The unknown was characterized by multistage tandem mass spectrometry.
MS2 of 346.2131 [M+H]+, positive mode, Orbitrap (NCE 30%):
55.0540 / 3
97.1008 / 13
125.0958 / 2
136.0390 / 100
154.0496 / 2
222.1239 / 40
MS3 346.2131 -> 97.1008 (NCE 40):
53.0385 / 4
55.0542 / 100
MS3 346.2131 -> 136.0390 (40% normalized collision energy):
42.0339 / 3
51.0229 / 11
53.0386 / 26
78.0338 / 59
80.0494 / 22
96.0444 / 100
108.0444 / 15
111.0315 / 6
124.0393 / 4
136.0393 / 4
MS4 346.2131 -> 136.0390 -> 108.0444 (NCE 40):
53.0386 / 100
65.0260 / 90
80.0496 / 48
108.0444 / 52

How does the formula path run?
C19H28N3O3+ -(C12H15N3O3)-> C7H13+
C19H28N3O3+ -(C12H22N2O)-> C7H6NO2+ -(CO)-> C6H6NO+
{"formula": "C19H27N3O3", "smiles": "O(C)c1ncccc1C(=O)N1CCN(C(=O)CC2CCCCC2)CC1"}
